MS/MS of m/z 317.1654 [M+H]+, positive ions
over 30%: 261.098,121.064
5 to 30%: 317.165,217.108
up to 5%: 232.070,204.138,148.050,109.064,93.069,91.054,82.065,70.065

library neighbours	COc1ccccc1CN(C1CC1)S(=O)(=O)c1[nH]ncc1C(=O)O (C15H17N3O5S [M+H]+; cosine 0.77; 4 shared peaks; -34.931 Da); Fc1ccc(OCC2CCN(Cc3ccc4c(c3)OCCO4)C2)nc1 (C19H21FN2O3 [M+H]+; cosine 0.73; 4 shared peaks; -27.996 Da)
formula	C18H21FN2O2
smiles	COc1ccccc1CN1CCC(COc2ccc(F)cn2)C1
instrument	Orbitrap ID-X
collision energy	30% (normalized)
